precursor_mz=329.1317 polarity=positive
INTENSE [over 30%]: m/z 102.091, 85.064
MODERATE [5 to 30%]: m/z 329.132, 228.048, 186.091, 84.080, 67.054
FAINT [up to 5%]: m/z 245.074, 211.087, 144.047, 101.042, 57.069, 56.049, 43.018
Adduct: [M+H]+
Neutral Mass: 328.1245
Candidate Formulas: C18H20N2O2S (-0.4 ppm), C13H21ClN6S (+2.2 ppm), C26H16 (-2.4 ppm); 28 CHNOPSFCl formulas within 5 ppm
Formula: C18H20N2O2S
Precursor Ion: C18H21N2O2S+
Groups: aniline nitrogen, benzene ring
Name: 1-(4-phenoxyphenyl)-3-(tetrahydrofuran-2-ylmethyl)thiourea
Smiles: S=C(NCC1CCCO1)Nc1ccc(Oc2ccccc2)cc1
Instrument: Orbitrap ID-X
Collision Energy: NCE 30%
